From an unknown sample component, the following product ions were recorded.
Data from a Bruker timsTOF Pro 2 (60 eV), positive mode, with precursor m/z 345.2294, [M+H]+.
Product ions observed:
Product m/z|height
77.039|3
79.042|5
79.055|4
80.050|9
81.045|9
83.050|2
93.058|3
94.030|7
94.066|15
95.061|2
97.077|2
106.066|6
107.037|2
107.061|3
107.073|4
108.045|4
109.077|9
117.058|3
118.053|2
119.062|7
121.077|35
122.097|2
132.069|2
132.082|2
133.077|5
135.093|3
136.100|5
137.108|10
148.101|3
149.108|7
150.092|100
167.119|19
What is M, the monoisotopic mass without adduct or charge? 344.2212
Precursor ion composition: C19H29N4O2+
Provide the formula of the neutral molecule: C19H28N4O2
Annotation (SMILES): CCn1nccc1C1OCCC1CNC(=O)c1cc(CC(C)C)c[nH]1
Identity: N-{[(2R,3S)-2-(1-ethyl-1H-pyrazol-5-yl)oxolan-3-yl]methyl}-4-(2-methylpropyl)-1H-pyrrole-2-carboxamide
